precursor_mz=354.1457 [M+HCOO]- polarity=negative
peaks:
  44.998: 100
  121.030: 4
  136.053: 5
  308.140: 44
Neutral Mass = 309.1477
Formula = C18H19N3O2
Rdbe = 11
Smiles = COc1ccc(CCNc2cnc3ccccc3n2)cc1OC
Instrument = Orbitrap ID-X
Collision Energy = stepped or merged NCE 15/20/60
